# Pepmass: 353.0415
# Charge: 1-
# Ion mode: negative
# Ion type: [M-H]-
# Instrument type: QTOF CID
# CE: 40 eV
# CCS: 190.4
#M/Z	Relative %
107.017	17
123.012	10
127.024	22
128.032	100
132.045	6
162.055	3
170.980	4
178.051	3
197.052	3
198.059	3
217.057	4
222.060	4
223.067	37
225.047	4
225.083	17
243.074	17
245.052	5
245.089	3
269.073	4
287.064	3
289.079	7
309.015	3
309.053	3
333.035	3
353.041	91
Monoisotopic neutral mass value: 354.0486. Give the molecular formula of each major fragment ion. 333.035 C15H10FN2O4S-, 170.980 C6H2FNO2S-, 132.045 C8H6NO-, 128.032 C6H4F2N-. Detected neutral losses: FH (hydrogen fluoride) to 333.035. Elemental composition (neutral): C15H12F2N2O4S. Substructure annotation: aniline nitrogen, sulfonamide, carbamate, benzene ring, aryl fluoride. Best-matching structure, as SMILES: O=C1OCCN1c1ccc(S(=O)(=O)Nc2ccc(F)cc2F)cc1.
